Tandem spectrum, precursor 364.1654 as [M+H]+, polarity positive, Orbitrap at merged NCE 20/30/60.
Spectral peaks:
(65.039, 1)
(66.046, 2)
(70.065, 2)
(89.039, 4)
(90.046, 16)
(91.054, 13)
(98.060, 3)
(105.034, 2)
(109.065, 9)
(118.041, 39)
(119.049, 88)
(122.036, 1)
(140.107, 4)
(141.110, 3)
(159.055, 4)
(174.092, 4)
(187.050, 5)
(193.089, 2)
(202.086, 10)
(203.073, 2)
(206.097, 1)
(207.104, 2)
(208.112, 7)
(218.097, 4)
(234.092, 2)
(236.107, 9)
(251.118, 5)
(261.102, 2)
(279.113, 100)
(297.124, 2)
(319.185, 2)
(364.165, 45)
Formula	C21H21N3O3
Smiles	O=C(Nc1ccc2c(c1)C(=O)NCC2)c1ccc(CN2CCCC2=O)cc1
